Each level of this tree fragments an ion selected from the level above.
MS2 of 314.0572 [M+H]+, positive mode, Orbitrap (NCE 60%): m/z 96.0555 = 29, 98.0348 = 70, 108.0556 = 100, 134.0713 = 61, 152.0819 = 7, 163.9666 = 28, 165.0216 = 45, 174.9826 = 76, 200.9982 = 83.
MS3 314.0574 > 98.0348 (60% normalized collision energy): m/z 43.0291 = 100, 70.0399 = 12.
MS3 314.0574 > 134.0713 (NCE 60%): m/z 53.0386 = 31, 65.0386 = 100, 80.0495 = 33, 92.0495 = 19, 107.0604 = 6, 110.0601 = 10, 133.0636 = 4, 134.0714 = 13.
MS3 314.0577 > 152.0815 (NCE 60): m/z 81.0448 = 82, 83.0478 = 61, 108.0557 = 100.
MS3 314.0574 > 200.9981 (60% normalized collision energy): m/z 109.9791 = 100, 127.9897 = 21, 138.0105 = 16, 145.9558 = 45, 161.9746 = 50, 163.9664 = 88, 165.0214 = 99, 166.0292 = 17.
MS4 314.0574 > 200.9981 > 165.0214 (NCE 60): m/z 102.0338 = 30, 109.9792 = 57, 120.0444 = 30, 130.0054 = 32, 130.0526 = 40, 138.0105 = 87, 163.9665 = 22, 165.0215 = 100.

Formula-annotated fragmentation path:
C12H14Cl2N5O+ -(C9H10Cl2N2)-> C3H4N3O+
C12H14Cl2N5O+ -(C5H6Cl2N2O)-> C7H8N3+
C12H14Cl2N5O+ -(C5H4Cl2N2)-> C7H10N3O+
C12H14Cl2N5O+ -(C4H7N3O)-> C8H7Cl2N2+ -(ClH)-> C8H6ClN2+
Anyone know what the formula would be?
C12H13Cl2N5O
Structure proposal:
Clc1cnc(NCC2CCC(c3ncn[nH]3)O2)c(Cl)c1
